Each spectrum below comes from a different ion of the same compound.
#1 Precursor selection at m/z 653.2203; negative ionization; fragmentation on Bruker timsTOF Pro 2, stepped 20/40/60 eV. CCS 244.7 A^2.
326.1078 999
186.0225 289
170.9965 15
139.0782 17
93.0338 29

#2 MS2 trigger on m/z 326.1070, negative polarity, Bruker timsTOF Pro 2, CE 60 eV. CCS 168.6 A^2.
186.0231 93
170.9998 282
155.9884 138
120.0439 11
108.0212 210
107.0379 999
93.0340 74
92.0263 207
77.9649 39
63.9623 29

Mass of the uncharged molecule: 327.1138 from 653.2203 as [2M-H]-, 327.1143 from 326.1070 as [M-H]-.
formula: C15H21NO5S
fragments: from the [2M-H]- precursor, 326.1078 C15H20NO5S-; 186.0225 C7H8NO3S-
smiles: COc1ccc(S(=O)(=O)NCC2CCC(C(=O)O)CC2)cc1
name: 4-[(4-methoxybenzenesulfonamido)methyl]cyclohexane-1-carboxylic acid
